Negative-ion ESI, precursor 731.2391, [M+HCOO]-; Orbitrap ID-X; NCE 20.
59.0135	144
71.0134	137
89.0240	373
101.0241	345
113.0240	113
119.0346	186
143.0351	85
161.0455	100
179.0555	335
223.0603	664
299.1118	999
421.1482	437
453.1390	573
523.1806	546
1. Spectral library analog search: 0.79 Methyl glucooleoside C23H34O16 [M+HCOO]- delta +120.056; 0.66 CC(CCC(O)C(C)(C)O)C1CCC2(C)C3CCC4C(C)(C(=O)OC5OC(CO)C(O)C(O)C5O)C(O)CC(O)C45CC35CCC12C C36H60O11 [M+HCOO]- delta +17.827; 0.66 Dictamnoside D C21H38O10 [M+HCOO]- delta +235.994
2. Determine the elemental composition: C31H42O17
3. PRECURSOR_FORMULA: C32H43O19-
4. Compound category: Lipids and lipid-like molecules > Saccharolipids
5. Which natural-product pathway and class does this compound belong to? Terpenoids / Monoterpenoids
6. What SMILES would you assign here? CC=C1C(OC2OC(CO)C(O)C(O)C2O)OC=C(C(=O)OC)C1CC(=O)OCC1OC(OCCc2ccc(O)cc2)C(O)C(O)C1O
7. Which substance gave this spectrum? Nuezhenide
8. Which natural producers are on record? Ligustrum lucidum, Ligustrum japonicum and 6 more
